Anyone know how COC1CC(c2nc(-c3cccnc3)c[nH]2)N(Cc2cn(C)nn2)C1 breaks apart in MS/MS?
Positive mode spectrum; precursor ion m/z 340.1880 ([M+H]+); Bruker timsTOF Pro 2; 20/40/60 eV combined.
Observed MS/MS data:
94.0659 2 C6H8N+
100.0765 4 C5H10NO+
135.0922 10 C8H11N2+
146.0720 14 C8H8N3+
163.0987 18 C8H11N4+
195.1250 100 C9H15N4O+
196.0879 3 C12H10N3+
340.1892 42 C17H22N7O+
Ion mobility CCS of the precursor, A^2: 182.0
